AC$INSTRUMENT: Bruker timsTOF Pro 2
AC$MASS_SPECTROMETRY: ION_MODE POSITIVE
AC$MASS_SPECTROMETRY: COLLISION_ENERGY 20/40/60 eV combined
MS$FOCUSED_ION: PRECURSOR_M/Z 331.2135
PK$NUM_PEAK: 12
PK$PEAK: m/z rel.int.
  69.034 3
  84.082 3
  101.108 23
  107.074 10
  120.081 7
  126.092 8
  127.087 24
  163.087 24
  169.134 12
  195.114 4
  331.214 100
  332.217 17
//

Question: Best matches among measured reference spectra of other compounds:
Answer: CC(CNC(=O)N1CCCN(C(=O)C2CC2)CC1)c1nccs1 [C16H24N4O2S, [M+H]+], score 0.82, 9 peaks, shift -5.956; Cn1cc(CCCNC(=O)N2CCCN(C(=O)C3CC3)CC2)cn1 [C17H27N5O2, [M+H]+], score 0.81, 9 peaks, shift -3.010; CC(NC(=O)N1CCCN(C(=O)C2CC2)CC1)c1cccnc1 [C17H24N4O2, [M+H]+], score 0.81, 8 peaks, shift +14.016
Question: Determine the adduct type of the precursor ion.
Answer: [M+H]+
Question: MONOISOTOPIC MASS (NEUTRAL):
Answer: 330.2056
Question: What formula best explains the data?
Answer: C18H26N4O2
Question: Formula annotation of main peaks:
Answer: 163.087 C9H11N2O+; 127.087 C6H11N2O+; 101.108 C5H13N2+
Question: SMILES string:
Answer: C1CCN(C(=O)NCCc2ccc(C)nc2)CCN1C(=O)C1CC1
